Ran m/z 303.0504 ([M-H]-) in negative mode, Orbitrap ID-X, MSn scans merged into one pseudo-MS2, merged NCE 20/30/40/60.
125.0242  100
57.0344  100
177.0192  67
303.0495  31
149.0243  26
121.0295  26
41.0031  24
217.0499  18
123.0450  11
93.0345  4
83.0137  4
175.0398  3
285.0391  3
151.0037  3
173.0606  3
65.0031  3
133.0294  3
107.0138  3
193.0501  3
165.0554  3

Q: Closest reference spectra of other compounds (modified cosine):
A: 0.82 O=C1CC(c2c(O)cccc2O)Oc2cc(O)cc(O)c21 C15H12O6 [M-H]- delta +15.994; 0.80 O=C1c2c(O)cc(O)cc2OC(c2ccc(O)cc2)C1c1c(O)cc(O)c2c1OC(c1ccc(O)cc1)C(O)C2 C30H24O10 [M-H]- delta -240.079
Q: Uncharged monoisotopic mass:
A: 304.0583
Q: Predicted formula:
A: C15H12O7
Q: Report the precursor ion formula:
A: C15H11O7-
Q: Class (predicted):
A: Phenylpropanoids and polyketides > Flavonoids > Flavans
Q: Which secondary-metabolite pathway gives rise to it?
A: Shikimates and Phenylpropanoids; Flavonoids; Dihydroflavonols
Q: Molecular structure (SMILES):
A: O=C1c2c(O)cc(O)cc2OC(c2c(O)cccc2O)C1O
Q: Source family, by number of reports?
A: Lamiaceae
